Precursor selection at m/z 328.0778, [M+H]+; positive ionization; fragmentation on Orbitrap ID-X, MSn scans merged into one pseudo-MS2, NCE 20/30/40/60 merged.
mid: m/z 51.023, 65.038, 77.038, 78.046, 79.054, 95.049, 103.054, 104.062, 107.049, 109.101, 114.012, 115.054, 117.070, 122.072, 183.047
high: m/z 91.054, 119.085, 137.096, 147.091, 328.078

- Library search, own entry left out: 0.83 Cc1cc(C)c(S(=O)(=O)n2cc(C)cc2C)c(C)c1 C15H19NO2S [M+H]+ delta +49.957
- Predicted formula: C13H17N3O3S2
- rdbe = 7
- Connectivity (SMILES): COCc1nnc(NS(=O)(=O)c2c(C)cc(C)cc2C)s1
